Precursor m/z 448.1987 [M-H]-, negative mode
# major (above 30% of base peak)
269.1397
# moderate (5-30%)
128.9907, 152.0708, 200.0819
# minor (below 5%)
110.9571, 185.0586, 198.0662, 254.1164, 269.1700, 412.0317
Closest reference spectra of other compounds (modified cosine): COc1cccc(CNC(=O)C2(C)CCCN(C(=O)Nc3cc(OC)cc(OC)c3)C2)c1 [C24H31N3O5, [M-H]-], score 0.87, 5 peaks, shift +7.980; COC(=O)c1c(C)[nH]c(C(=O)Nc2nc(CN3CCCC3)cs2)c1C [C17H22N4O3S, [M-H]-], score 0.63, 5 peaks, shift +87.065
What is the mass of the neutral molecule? 449.2063
Write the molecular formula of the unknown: C24H27N5O4
List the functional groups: methoxy, urea, benzene ring, piperazine
Resolved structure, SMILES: COc1ccc(-c2ccc(N3CCN(C(=O)Nc4cc(OC)cc(OC)c4)CC3)nn2)cc1
Instrument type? Orbitrap ID-X
CE: NCE 30%
